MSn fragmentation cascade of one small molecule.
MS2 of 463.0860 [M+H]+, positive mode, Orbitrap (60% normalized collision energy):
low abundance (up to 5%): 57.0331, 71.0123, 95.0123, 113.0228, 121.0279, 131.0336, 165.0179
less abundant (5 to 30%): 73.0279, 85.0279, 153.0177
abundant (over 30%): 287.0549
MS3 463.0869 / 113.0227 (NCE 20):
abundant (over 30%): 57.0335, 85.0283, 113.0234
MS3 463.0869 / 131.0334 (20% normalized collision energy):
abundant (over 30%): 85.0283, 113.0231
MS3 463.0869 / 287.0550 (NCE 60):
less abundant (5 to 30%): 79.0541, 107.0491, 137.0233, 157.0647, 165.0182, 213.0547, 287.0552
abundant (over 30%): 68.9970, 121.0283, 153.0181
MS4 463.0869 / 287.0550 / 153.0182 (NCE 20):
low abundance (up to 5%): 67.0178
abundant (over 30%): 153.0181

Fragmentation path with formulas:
C21H19O12+, minus C16H14O9 gives C5H5O3+
C21H19O12+, minus C16H12O8 gives C5H7O4+
C21H19O12+, minus C6H8O6 gives C15H11O6+
Molecular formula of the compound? C21H18O12. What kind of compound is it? Phenylpropanoids and polyketides / Flavonoids. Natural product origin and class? Shikimates and Phenylpropanoids / Flavonoids / Flavonols. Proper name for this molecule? Kaempferol 3-O-glucuronide. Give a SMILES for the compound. O=C(O)C1OC(Oc2c(-c3ccc(O)cc3)oc3cc(O)cc(O)c3c2=O)C(O)C(O)C1O.
